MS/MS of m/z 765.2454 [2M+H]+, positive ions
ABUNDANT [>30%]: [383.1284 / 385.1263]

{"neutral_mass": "382.1197", "formula": "C20H19ClN4O2", "instrument": "Bruker timsTOF Pro 2", "collision_energy": "20 eV", "ccs": "280.5"}
